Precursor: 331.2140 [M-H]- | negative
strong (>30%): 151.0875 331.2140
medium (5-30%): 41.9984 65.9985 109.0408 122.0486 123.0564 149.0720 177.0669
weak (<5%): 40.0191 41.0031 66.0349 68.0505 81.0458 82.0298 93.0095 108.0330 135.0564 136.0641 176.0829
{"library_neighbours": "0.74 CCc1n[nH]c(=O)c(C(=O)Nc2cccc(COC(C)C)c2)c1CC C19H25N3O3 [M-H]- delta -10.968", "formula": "C18H28N4O2", "fragments": "151.0875 C8H11N2O-; 149.0720 C8H9N2O-; 109.0408 C5H5N2O-", "diagnostic_ions": "41.9984 = cyanate", "smiles": "Cc1nc(C(C)C)[nH]c(=O)c1C(=O)NC1C2CCCC1CC(N)C2", "instrument": "Orbitrap ID-X, MSn scans merged into one pseudo-MS2", "collision_energy": "stepped or merged NCE 20/40/60"}
